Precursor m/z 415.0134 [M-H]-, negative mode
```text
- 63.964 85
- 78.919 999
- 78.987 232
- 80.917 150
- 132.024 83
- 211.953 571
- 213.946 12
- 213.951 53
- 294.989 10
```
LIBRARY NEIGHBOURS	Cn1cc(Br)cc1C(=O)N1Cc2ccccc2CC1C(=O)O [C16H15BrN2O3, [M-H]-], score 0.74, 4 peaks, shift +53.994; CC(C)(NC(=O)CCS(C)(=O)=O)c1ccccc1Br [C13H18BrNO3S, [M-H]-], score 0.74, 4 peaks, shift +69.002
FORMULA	C16H18BrFN2O3S
SMILES	CC(CS(C)(=O)=O)N(C(=O)c1cc2c(F)cc(Br)cc2[nH]1)C1CC1
INSTRUMENT	Bruker timsTOF Pro 2
COLLISION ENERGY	60 eV
CCS	184.0
